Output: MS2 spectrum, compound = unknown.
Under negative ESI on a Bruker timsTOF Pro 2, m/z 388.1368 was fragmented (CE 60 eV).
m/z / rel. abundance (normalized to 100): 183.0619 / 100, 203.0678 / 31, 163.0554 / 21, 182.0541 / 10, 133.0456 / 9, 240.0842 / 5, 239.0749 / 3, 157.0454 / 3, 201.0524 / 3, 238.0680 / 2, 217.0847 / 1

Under [M-H]-, neutral M equals 388.1368 + 1.0073 = 389.1441 Da.
Formula: C21H21F2NO4, +0.5 ppm, RDBE 11 (one of 106 candidates at 10 ppm).
Explaining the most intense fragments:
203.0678 C13H9F2-, loss of C8H11NO4
183.0619 C13H8F-, loss of C8H12FNO4
182.0541 C13H7F-, loss of C8H13FNO4
163.0554 C13H7-, loss of C8H13F2NO4
Substructure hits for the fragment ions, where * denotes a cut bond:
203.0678 *c1ccc(-c2ccc(F)cc2C)c(F)c1
With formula C21H21F2NO4, the structure that explains the spectrum is Cc1cc(F)ccc1-c1ccc(C(=O)N(CC(=O)O)C2CCOCC2)cc1F.
